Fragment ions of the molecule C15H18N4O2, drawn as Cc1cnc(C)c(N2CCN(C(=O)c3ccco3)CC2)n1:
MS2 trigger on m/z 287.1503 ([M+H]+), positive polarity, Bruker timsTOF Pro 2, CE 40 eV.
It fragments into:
80.050  3 "C5H6N+" / 95.013  100 "C5H3O2+" / 107.061  9 "C6H7N2+" / 109.077  3 "C6H9N2+" / 138.055  10 "C7H8NO2+" / 150.103  17 "C8H12N3+" / 164.071  5 "C9H10NO2+" / 244.108  3 "C13H14N3O2+"
Ion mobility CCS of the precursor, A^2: 159.9
